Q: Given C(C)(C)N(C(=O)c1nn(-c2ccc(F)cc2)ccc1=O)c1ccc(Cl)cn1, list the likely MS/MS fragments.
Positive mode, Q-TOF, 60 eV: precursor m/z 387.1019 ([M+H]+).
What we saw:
mz = [95.0297,107.0296,111.9951,114.0342,134.0403,141.0451,160.0434,189.0462];
y = [11,20,9,9,100,17,32,44];
label = ["C6H4F+","","C5H3ClN+","C8H4N+","","C9H5N2+","C9H5FN2+","C10H6FN2O+"]
CCS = 180.6
